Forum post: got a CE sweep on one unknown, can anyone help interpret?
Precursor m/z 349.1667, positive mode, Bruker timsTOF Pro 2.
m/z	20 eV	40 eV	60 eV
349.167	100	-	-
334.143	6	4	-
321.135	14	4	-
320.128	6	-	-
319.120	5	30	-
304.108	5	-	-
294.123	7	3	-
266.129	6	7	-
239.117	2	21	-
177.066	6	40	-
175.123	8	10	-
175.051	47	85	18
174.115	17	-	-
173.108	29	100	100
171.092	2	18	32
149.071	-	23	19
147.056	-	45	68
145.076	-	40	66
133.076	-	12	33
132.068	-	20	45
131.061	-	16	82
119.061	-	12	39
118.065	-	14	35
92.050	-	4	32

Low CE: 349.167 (C20H21N4O2+) most intense. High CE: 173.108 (C11H13N2+) most intense.
- Fragmented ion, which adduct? [M+H]+
- Note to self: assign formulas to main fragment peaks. 321.135 C18H17N4O2+, 319.120 C18H15N4O2+, 177.066 C9H9N2O2+, 175.051 C9H7N2O2+, 174.115 C11H14N2+, 173.108 C11H13N2+, 171.092 C11H11N2+, 149.071 C8H9N2O+
- Candidate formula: C20H20N4O2
- Any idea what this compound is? 1-cyclopropyl-4-{3-ethyl-[1,2]oxazolo[5,4-b]pyridine-5-carbonyl}-1,2,3,4-tetrahydroquinoxaline
- Structure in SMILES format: CCc1noc2ncc(C(=O)N3CCN(C4CC4)c4ccccc43)cc12
